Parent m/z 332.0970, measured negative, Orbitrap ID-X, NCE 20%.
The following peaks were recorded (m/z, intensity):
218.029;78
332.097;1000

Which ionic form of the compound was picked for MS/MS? [M-H]-
Predicted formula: C14H20FNO5S
Structure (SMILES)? CCOc1ccc(S(=O)(=O)NCC2(O)CCOCC2)cc1F
